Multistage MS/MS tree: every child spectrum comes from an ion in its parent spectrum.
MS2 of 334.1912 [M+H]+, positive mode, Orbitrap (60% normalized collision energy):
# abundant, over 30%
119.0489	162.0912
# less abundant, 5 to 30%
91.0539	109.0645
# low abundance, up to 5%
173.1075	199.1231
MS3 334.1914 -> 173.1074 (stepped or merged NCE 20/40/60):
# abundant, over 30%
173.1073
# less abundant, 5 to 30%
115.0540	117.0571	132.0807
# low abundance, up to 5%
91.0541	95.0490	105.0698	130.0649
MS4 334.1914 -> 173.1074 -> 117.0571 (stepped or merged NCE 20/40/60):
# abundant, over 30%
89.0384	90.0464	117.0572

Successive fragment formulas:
C21H24N3O+ -(C10H11NO)-> C11H13N2+ -(C3H6N)-> C8H7N+
FORMULA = C21H23N3O
SMILES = Cc1ccccc1C(=O)NCCn1nc(C)c(-c2ccccc2)c1C
